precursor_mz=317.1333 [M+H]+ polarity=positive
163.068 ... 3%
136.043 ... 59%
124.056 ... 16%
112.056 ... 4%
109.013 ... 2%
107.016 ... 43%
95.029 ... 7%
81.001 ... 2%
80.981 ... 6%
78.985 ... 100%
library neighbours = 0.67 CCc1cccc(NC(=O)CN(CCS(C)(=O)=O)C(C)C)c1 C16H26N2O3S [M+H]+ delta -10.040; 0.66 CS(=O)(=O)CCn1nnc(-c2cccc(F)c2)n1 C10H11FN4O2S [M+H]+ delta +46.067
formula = C14H21FN2O3S
precursor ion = C14H22FN2O3S+
fragments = 136.043 C4H10NO2S+, 107.016 C3H7O2S+, 78.985 CH3O2S+
rdbe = 5
smiles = CC(C)N(CCS(C)(=O)=O)CC(=O)Nc1ccc(F)cc1
instrument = Bruker timsTOF Pro 2
collision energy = 60 eV
ccs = 171.6
